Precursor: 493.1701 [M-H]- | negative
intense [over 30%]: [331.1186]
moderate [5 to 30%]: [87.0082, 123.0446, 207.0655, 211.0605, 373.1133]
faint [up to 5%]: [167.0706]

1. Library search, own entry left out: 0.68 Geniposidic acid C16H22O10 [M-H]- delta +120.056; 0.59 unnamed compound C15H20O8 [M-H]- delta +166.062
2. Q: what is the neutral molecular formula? C24H30O11
3. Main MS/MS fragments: 331.1186 C18H19O6-; 211.0605 C10H11O5-; 207.0655 C11H11O4-; 123.0446 C7H7O2-; 87.0082 C3H3O3-
4. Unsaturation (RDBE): 10
5. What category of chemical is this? Lipids and lipid-like molecules > Prenol lipids
6. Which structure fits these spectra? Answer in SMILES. CC1C(=O)CC2C(C(=O)OCCc3ccc(O)cc3)=COC(OC3OC(CO)C(O)C(O)C3O)C12
7. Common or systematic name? Syringopicroside
8. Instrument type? Orbitrap ID-X
9. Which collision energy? NCE 30%
